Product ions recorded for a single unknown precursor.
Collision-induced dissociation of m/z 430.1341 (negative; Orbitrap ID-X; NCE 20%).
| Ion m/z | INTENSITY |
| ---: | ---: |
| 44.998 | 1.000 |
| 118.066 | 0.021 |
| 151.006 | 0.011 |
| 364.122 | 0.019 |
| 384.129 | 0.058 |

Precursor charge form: [M+HCOO]-. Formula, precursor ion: C22H22ClFN3O3-. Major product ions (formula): 384.129 C21H20ClFN3O-. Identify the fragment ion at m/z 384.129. C21H20ClFN3O-. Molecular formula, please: C21H21ClFN3O. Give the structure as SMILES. N#Cc1cc(Cl)ccc1N1CCC(C(=O)NCCc2ccccc2F)CC1.
